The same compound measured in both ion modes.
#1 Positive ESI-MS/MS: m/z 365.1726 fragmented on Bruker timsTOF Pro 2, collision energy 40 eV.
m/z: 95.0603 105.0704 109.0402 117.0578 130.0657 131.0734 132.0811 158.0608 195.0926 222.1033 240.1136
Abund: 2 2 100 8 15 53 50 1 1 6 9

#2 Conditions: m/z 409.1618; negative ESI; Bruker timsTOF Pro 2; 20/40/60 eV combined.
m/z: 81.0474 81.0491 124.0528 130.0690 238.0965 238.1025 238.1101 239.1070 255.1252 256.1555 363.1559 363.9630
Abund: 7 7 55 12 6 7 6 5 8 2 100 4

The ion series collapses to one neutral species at 364.1653 from 365.1726 as [M+H]+, 364.1636 from 409.1618 as [M+HCOO]-.
Formula: C19H20N6O2
Fragments: from the [M+H]+ precursor, 240.1136 C14H14N3O+, 132.0811 C9H10N+, 131.0734 C9H9N+, 130.0657 C9H8N+, 109.0402 C5H5N2O+
Smiles: Cc1cc(C(=O)NCc2ccc3c(c2)CN(C(=O)c2cc(C)n[nH]2)C3)[nH]n1
